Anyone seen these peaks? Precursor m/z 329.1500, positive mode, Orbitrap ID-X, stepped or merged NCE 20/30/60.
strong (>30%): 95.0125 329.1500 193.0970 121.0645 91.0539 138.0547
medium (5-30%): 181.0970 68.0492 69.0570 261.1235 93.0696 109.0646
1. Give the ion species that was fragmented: [M+H]+
2. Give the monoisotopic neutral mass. 328.1423
3. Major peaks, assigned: 193.0970 C10H13N2O2+, 181.0970 C9H13N2O2+, 138.0547 C7H8NO2+, 121.0645 C8H9O+, 95.0125 C5H3O2+, 91.0539 C7H7+, 69.0570 C4H7N+, 68.0492 C4H6N+
4. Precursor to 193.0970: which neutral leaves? C8H8O2
5. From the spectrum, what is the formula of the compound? C18H20N2O4
6. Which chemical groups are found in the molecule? amide, benzene ring, piperazine, furan
7. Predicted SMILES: Cc1ccccc1OCC(=O)N1CCN(C(=O)c2ccco2)CC1
